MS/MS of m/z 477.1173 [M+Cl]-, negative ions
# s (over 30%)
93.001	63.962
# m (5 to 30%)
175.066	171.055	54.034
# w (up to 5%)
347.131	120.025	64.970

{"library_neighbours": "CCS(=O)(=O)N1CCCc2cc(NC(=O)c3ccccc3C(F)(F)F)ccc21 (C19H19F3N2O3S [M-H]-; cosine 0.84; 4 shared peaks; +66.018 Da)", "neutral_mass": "442.1475", "formula": "C22H23FN4O3S", "fragments": "64.970 HO2S-; 63.962 O2S-; 54.034 C3H4N-", "smiles": "CCS(=O)(=O)N1CCCc2cc(NC(=O)c3cc(-c4ccc(F)cc4)nn3C)ccc21", "instrument": "Orbitrap ID-X", "collision_energy": "NCE 60"}
